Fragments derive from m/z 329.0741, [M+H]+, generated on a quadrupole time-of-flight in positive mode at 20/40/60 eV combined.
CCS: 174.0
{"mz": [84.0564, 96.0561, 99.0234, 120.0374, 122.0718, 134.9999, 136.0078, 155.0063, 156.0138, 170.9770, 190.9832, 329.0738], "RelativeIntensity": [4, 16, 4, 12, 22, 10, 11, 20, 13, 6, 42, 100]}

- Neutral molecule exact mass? 328.0658
- Formula, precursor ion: C14H16Cl2FN4+
- Propose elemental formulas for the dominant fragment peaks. 190.9832 C8H6Cl2F+; 156.0138 C8H6ClF+; 155.0063 C8H5ClF+; 122.0718 C6H8N3+; 96.0561 C4H6N3+
- Assign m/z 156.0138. C8H6ClF+
- Which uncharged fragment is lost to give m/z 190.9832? C6H10N4
- Molecular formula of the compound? C14H15Cl2FN4
- Note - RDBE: 8
- Please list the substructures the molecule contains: secondary amine, benzene ring, aryl fluoride, aryl chloride
- Output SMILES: CC(NC1CCc2ncnn2C1)c1cc(Cl)cc(Cl)c1F
